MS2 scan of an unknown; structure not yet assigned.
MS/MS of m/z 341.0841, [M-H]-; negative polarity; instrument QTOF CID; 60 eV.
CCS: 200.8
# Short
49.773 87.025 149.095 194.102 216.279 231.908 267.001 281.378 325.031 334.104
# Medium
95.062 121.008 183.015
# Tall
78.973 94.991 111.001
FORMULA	C14H19ClN4O2S
NAME	{[2-(4-chlorophenyl)-2-(1H-imidazol-1-yl)ethyl]sulfamoyl}(propan-2-yl)amine
SMILES	CC(C)NS(=O)(=O)NCC(c1ccc(Cl)cc1)n1ccnc1
